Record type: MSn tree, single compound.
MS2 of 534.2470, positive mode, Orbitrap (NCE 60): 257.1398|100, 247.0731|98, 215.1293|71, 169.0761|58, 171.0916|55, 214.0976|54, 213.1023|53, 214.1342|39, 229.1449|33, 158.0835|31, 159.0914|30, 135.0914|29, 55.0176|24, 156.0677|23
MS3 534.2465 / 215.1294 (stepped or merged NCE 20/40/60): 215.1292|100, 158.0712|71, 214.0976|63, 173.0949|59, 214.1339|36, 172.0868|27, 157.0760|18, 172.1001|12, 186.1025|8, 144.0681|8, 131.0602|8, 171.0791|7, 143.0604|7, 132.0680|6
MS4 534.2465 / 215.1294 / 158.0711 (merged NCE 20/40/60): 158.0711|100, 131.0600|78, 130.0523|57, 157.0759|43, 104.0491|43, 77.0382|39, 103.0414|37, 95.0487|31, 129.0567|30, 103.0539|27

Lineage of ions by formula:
C30H31F3N5O+, minus C18H16F3NO gives C12H15N4+, minus C3H7N gives C9H8N3+
PRECURSOR_TYPE: [M+H]+. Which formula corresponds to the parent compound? C30H30F3N5O. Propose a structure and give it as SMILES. c1c(-c2ccc(-c3ccc(C(F)(F)F)cc3)cc2)nn(-c2ccc(N3CCNCC3)cc2)c1CCC(=O)NC. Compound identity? ILK-IN-2.
